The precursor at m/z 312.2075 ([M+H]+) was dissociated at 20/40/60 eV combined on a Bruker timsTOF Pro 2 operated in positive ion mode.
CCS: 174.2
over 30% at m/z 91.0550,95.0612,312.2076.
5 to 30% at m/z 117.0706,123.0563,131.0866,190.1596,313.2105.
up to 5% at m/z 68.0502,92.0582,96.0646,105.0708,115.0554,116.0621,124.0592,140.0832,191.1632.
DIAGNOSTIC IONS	91.0550 = benzyl/tropylium
FORMULA	C19H25N3O
RDBE	9
SMILES	O=C(Cc1cnn(C)c1)N1CCCCC1CCc1ccccc1
